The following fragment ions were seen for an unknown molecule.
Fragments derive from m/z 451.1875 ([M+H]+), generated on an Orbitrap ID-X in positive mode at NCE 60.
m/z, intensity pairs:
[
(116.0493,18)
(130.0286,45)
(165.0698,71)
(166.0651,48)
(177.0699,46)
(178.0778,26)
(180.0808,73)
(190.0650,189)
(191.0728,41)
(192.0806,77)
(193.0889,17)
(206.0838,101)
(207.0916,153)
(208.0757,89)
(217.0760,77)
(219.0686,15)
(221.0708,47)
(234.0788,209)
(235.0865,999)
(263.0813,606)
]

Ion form [M+H]+; neutral M computed as 451.1875 - 1.0073 = 450.1802.
Entry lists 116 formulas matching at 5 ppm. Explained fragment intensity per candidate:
C26H22N6O2 -0.4 ppm, 99%
C17H24FN10O2P -0.7 ppm, 100%
C23H26ClF3N4 +0.9 ppm, 94%
C18H24ClFN10O -1.1 ppm, 97%
Result: C26H22N6O2 (-0.4 ppm, RDBE 19). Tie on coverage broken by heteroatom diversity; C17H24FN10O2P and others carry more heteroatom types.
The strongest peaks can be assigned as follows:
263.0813 C16H11N2O2+, loss of C10H12N4
235.0865 C15H11N2O+, loss of C11H12N4O
217.0760 C15H9N2+, loss of C11H14N4O2
207.0916 C14H11N2+, loss of C12H12N4O2
206.0838 C14H10N2+, loss of C12H13N4O2
Matched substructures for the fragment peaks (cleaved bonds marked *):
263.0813 *C(=O)c1cccc(Cc2n[nH]c(=O)c3ccccc23)c1
235.0865 *c1cccc(Cc2n[nH]c(=O)c3ccccc23)c1
In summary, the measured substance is C1CN(c2ncccc2C#N)CCN1C(=O)c1cccc(Cc2n[nH]c(=O)c3ccccc23)c1, of composition C26H22N6O2.
